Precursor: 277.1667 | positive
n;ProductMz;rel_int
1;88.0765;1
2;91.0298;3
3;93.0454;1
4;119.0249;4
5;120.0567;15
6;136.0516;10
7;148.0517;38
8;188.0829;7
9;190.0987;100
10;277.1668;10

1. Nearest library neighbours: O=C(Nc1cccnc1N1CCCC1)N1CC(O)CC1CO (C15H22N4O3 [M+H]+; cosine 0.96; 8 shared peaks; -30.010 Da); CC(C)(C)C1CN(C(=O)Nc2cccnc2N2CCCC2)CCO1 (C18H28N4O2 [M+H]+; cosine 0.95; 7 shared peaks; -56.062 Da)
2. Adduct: [M+H]+
3. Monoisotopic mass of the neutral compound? 276.1586
4. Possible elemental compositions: C14H20N4O2 (+2.9 ppm), C13H25ClN2O2 (-3.7 ppm), C14H28OS2 (+4.6 ppm), C9H20F4N4O (+7.6 ppm), C11H24N4O2S (-9.3 ppm); 9 CHNOPSFCl formulas within 10 ppm
5. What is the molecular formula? C14H20N4O2
6. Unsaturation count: 7
7. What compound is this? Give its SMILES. CC1(O)CN(C(=O)Nc2cccnc2N2CCCC2)C1
8. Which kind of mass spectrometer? Bruker timsTOF Pro 2
9. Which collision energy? 20/40/60 eV combined
10. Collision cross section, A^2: 166.7
